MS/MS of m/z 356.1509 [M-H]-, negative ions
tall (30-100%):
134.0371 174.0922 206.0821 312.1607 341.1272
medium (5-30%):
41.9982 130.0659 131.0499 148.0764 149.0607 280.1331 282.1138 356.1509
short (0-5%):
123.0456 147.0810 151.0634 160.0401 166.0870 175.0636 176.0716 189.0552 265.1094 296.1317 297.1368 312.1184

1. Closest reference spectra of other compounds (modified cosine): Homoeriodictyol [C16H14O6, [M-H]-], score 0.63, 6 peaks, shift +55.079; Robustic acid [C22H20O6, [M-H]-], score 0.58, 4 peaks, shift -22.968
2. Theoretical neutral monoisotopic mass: 357.1576
3. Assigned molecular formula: C20H23NO5
4. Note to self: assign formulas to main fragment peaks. 341.1272 C19H19NO5-, 312.1607 C19H22NO3-, 206.0821 C11H12NO3-, 174.0922 C11H12NO-, 149.0607 C9H9O2-, 134.0371 C8H6O2-, 131.0499 C9H7O-, 41.9982 CNO-
5. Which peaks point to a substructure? 41.9982 = cyanate
6. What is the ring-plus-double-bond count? 10
7. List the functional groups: carboxylic acid; amide; methoxy; benzene ring
8. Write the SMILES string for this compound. COc1ccc(OC)c(C(C)NC(=O)CCc2ccc(C(=O)O)cc2)c1
9. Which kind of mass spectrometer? Orbitrap ID-X
10. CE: NCE 30%
